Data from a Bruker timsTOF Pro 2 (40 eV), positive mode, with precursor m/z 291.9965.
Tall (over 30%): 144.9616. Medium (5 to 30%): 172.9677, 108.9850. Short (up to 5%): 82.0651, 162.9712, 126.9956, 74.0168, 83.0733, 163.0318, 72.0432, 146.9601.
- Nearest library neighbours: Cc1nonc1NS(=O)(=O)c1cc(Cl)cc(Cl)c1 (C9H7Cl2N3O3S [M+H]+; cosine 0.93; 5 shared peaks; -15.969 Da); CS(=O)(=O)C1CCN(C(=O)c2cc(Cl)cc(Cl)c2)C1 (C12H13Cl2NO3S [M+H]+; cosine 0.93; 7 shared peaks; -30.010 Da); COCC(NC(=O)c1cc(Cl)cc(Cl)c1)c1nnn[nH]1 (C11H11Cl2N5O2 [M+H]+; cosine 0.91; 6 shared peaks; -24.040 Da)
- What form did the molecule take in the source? [M+H-H2O]+
- State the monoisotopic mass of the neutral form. 308.9993
- What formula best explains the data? C11H13Cl2NO3S
- 2D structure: S(=O)(=O)(NC1CC(C)(O)C1)c1cc(Cl)cc(Cl)c1
